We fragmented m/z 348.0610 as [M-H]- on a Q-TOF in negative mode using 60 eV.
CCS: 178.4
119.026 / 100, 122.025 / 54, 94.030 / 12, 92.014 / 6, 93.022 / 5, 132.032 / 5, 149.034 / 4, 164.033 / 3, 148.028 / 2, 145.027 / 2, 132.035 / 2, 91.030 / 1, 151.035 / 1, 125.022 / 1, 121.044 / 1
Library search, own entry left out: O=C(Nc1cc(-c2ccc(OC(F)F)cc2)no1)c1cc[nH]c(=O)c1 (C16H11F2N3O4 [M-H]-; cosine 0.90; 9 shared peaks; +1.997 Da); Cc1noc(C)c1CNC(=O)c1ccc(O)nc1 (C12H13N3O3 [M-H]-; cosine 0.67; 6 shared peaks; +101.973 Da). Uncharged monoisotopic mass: 349.0674. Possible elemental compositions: C16H10F3N3O3 (+2.4 ppm), C13H11N5O7 (+7.0 ppm), C16H16NO6P (-9.3 ppm); 105 CHNOPSFCl formulas within 10 ppm. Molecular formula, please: C16H10F3N3O3. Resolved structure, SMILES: O=C(Nc1cc(-c2ccc(C(F)(F)F)cc2)no1)c1cc[nH]c(=O)c1.
